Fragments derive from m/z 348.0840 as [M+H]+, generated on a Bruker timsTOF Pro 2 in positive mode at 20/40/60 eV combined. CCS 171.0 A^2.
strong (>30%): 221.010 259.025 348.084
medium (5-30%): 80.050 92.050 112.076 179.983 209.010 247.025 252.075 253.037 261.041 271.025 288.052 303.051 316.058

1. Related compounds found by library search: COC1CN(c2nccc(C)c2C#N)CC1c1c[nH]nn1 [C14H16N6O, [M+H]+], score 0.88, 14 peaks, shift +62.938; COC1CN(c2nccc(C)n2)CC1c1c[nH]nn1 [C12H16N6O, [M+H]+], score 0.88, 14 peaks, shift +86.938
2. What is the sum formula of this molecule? C13H13ClF3N5O
3. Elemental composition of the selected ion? C13H14ClF3N5O+
4. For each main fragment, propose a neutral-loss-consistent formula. 316.058 C12H10ClF3N5+, 261.041 C11H9ClF3N2+, 259.025 C11H7ClF3N2+, 253.037 C9H9ClF3N2O+, 247.025 C10H7ClF3N2+, 221.010 C8H5ClF3N2+, 209.010 C7H5ClF3N2+, 179.983 C6H2ClF3N+
5. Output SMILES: COC1CN(c2ncc(C(F)(F)F)cc2Cl)CC1c1c[nH]nn1
